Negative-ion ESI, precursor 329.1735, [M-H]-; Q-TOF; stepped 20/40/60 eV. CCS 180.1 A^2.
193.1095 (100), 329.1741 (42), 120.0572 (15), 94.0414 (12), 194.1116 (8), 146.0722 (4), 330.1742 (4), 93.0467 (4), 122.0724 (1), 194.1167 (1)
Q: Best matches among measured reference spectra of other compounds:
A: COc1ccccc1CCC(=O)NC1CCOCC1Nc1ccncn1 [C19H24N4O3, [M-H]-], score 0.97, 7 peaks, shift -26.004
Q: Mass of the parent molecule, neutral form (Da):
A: 330.1804
Q: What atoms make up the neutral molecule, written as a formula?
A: C16H22N6O2
Q: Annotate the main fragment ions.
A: 193.1095 C9H13N4O-; 146.0722 C8H8N3-; 120.0572 C6H6N3-; 94.0414 C4H4N3-; 93.0467 C5H5N2-
Q: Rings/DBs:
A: 9
Q: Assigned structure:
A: Cc1nn(C)cc1CC(=O)NC1CCOCC1Nc1ccncn1
